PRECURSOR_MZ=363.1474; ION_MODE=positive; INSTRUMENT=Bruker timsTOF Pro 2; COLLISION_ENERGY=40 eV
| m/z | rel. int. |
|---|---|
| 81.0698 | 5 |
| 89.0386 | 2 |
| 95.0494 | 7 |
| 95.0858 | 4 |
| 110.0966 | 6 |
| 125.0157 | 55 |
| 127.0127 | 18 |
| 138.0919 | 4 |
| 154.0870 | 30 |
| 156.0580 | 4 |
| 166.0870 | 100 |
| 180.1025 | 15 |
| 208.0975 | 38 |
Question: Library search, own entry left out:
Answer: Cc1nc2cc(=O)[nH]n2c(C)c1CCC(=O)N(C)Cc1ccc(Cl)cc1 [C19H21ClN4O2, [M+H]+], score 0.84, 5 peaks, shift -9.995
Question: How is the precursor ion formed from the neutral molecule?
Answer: [M+H]+
Question: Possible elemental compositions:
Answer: C19H23ClN2O3 (+1.1 ppm), C15H24FN2O5P (-1.6 ppm), C17H19F5N2O (-4.5 ppm), C13H23F4N2O3P (+5.2 ppm), C10H24F2N6O2S2 (+8.6 ppm); 97 CHNOPSFCl formulas within 10 ppm
Question: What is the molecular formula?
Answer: C19H23ClN2O3
Question: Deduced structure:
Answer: CN(Cc1cccc(Cl)c1)C(=O)CCN1C(=O)C2CCCCC2C1=O
